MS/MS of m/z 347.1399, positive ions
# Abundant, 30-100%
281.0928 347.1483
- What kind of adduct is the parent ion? [M+H-H2O]+
- Candidate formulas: C17H27F2O2PS (-1.5 ppm), C21H20N2O4 (+2.4 ppm), C20H25ClO4 (-2.6 ppm), C11H27ClFN4O4P (-2.9 ppm), C13H22ClF5N4 (-5.8 ppm); 93 CHNOPSFCl formulas within 10 ppm
- What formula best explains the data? C21H20N2O4
- Note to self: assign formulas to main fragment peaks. 281.0928 C16H13N2O3+
- Ring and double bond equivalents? 13
- Identify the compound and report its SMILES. Cc1cc(NC(=O)C2C3C=CC(C3)C2C(=O)O)ccc1Oc1cccnc1
- Instrument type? Bruker timsTOF Pro 2
- Energy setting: 20 eV
- Collision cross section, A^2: 194.1
